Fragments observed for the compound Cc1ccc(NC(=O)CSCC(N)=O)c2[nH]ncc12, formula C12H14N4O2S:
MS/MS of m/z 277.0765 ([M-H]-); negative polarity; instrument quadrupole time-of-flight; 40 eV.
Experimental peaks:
pic 145.065 / 0.031
pic 146.072 / 1.000
pic 172.052 / 0.068
pic 184.052 / 0.057
pic 185.060 / 0.075
